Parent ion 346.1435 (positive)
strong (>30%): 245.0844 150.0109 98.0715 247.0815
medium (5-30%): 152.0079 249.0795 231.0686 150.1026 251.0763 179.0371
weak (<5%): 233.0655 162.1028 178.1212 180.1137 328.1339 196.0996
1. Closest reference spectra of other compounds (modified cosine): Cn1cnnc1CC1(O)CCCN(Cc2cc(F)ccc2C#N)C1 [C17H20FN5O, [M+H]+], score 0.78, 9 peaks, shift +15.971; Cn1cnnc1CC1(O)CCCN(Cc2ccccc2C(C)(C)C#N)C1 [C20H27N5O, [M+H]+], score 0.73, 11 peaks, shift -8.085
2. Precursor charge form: [M+H]+
3. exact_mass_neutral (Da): 345.1356
4. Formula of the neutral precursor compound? C17H20ClN5O
5. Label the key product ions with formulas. 245.0844 C14H14ClN2+; 231.0686 C13H12ClN2+; 179.0371 C9H8ClN2+; 162.1028 C9H12N3+; 150.1026 C8H12N3+; 150.0109 C8H5ClN+; 98.0715 C4H8N3+
6. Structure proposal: Cn1cnnc1CC1(O)CCCN(Cc2ccc(Cl)cc2C#N)C1
7. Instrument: Bruker timsTOF Pro 2
8. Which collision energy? 40 eV
9. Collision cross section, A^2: 176.6
